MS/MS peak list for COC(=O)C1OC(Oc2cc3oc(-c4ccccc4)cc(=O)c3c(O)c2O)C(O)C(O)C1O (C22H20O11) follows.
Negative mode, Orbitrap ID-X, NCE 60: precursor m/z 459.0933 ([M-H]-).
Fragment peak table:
W up to 5% | 268.0367 225.0548 195.0441 136.9873
M 5 to 30% | 251.0339 241.0496 223.0390 197.0598 169.0650
S over 30% | 269.0442
